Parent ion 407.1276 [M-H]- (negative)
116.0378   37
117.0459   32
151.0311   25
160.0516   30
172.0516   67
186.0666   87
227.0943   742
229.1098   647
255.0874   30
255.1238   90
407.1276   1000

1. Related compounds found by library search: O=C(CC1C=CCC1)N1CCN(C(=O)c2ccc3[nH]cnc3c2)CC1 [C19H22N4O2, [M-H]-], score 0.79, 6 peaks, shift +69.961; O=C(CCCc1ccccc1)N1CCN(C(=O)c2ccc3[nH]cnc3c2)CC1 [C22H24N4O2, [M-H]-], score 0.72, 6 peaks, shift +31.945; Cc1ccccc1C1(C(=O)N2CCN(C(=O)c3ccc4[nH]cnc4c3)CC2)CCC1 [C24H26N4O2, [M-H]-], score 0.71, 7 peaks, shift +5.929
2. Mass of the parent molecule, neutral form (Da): 408.1353
3. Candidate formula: C22H21ClN4O2
4. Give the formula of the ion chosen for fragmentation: C22H20ClN4O2-
5. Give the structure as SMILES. O=C(c1ccc2[nH]cnc2c1)N1CCN(C(=O)C2(c3cccc(Cl)c3)CC2)CC1
6. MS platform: Bruker timsTOF Pro 2
7. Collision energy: 40 eV
8. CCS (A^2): 206.3
